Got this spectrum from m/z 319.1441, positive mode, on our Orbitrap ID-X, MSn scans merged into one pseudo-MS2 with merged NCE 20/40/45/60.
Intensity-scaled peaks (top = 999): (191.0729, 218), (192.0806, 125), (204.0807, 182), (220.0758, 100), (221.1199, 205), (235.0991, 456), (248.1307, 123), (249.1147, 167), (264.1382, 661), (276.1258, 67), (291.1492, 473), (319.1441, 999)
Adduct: [M+H]+
Formula: C20H18N2O2
Groups: amide, methoxy, benzene ring, pyridine
Smiles: COc1cccc(-c2cc(C(=O)NC3CC3)c3ccccc3n2)c1
